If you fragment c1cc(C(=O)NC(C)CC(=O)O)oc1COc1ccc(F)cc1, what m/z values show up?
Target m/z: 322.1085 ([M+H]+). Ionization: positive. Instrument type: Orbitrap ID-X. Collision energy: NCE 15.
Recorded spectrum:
44.0494,3 "C2H6N+"
69.0333,7 "C4H5O+"
86.0598,5 "C4H8NO+"
219.0453,36 "C12H8FO3+"
236.0716,14 "C12H11FNO3+"
262.0872,100 "C14H13FNO3+"
304.0979,90 "C16H15FNO4+"
322.1082,39 "C16H17FNO5+"
